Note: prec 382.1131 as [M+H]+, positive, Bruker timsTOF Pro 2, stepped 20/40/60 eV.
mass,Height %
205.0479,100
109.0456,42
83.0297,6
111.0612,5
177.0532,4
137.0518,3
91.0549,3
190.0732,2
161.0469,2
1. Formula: C16H14F3N5O3
2. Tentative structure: c1ccc(OC(F)(F)F)c(CNC(=O)c2ccnc3c2nnn3C)c1OC
3. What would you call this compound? N-{[2-methoxy-6-(trifluoromethoxy)phenyl]methyl}-3-methyl-3H-[1,2,3]triazolo[4,5-b]pyridine-7-carboxamide
